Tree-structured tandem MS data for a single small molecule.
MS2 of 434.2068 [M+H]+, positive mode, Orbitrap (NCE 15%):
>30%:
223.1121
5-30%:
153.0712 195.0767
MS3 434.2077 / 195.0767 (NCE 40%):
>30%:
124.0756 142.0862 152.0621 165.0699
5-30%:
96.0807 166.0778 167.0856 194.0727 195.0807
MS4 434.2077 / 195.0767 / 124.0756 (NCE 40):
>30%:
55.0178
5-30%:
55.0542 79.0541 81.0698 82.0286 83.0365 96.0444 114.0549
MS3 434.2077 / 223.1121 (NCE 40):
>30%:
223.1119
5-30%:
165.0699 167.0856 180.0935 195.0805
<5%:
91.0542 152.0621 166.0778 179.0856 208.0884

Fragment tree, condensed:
C25H28N3O4+, minus C16H17NO gives C9H11N2O3+, minus C2HNO2 gives C7H10NO+
C25H28N3O4+, minus C9H13N3O3 gives C16H15O+
Question: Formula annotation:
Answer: C25H27N3O4
Question: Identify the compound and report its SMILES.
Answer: CC1Cc2cc(-c3ccc(CNC(=O)C4CCC5(CC4)NC(=O)NC5=O)cc3)ccc2O1
